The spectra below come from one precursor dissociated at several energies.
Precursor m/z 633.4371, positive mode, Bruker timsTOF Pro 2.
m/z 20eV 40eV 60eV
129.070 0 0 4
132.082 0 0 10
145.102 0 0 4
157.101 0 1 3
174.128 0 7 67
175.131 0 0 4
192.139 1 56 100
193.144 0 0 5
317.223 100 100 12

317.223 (C19H29N2O2+) rules the low-energy spectrum, and 192.139 (C12H18NO+) rules the high-energy one.
1. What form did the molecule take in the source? [2M+H]+
2. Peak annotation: 317.223 C19H29N2O2+; 192.139 C12H18NO+; 174.128 C12H16N+
3. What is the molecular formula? C19H28N2O2
4. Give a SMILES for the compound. c1ccccc1C1(CO)CCN(C(=O)NC2CCCCC2)CC1
